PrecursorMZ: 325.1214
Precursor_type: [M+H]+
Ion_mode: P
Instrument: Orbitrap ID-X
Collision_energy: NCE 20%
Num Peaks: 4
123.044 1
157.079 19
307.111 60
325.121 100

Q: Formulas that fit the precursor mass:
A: C15H20N2O4S (-0.8 ppm), C12H18F2N2O6 (+2.6 ppm), C7H20Cl2F2N8 (-4.6 ppm); 29 CHNOPSFCl formulas within 5 ppm
Q: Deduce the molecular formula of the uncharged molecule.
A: C15H20N2O4S
Q: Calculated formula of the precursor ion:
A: C15H21N2O4S+
Q: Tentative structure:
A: CC(C)(C)c1csc(NC(=O)C2C3CCC(O3)C2C(=O)O)n1
